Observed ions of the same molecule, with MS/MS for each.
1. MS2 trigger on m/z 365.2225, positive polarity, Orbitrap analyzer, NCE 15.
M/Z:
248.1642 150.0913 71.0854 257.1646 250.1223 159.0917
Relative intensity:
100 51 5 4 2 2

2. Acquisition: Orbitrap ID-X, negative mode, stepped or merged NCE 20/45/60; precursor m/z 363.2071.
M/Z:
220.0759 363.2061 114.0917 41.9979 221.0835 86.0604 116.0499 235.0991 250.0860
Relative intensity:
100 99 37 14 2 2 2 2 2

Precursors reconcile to 364.2152 from 365.2225 as [M+H]+, 364.2144 from 363.2071 as [M-H]-.
Identify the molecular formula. C23H28N2O2
List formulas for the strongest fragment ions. from the [M-H]- precursor, 220.0759 C15H10NO-; 114.0917 C6H12NO-; 41.9979 CNO-
Proposed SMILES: CCC(CC)C(=O)NCC(c1ccc(OC)cc1)c1c[nH]c2ccccc12
Which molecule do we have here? 2-ethyl-N-[2-(1H-indol-3-yl)-2-(4-methoxyphenyl)ethyl]butanamide
